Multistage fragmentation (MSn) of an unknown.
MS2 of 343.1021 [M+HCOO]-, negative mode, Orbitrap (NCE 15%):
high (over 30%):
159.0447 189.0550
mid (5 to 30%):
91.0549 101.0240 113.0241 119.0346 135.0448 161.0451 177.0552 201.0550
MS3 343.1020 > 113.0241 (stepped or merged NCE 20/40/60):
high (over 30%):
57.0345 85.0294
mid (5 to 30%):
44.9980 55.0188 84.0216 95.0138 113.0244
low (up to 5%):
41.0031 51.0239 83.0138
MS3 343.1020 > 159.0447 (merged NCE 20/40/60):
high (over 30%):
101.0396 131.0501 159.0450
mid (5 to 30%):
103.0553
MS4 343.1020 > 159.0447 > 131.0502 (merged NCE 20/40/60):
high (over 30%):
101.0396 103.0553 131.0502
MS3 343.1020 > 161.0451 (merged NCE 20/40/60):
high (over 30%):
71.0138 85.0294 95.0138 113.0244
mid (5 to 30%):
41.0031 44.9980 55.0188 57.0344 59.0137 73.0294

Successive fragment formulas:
C15H19O9- -(C10H14O6)-> C5H5O3-
C15H19O9- -(C5H12O7)-> C10H7O2- -(CO)-> C9H7O-
C15H19O9- -(C9H10O4)-> C6H9O5-
Formula: C14H18O7
Smiles: O=C(Cc1ccccc1)OC1C(O)OC(CO)C(O)C1O
